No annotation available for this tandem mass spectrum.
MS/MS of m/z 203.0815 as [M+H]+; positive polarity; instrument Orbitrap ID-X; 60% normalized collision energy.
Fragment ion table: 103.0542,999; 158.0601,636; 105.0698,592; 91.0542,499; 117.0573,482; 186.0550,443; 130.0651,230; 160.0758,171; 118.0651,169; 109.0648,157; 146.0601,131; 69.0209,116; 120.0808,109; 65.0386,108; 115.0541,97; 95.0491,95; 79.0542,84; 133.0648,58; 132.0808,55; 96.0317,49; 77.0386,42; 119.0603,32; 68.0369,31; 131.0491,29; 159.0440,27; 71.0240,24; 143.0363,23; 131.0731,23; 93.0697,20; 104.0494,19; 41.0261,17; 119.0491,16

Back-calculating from [M+H]+, 203.0815 - 1.0073 yields a neutral mass of 202.0742 Da.
Formula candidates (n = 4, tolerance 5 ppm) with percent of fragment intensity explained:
C11H10N2O2 0.0 ppm, 100%
C8H14ClF3 +3.0 ppm, 0%
C6H11ClN6 +4.2 ppm, 5%
C6H13F3N2S -4.6 ppm, 0%
Result: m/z 91.0542 explained (C7H7+, C11H10N2O2); not explained (C6H11ClN6).
C11H10N2O2 (0.0 ppm, RDBE 8) gives the best fit to the product ions.
How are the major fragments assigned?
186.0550 C11H8NO2+, loss of ammonia (H3N)
109.0648 C7H9O+, loss of C4H2N2O
95.0491 C6H7O+, loss of C5H4N2O
91.0542 C7H7+, loss of C4H4N2O2
65.0386 C5H5+, loss of C6H6N2O2
Give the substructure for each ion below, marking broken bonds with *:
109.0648 *Oc1cccc(C)c1
95.0491 *Oc1cccc(*)c1
91.0542 *c1cccc(C)c1
Any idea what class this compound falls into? Ethers
Identity: Tolimidone, C11H10N2O2, structure Cc1cccc(Oc2cnc(=O)[nH]c2)c1.
